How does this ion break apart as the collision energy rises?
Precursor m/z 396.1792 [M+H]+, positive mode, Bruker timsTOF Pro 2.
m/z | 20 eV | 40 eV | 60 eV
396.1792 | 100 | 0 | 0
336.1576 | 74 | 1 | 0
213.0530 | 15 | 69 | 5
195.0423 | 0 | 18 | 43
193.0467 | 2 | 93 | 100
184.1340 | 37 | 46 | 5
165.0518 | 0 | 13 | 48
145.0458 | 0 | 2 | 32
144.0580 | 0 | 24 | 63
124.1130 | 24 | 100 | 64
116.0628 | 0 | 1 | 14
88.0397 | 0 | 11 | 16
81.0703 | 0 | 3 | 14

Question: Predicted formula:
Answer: C21H24F3NO3
Question: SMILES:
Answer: C12CCCCC1CC(C(=O)OC)N2C(=O)C1CC1c1ccccc1C(F)(F)F
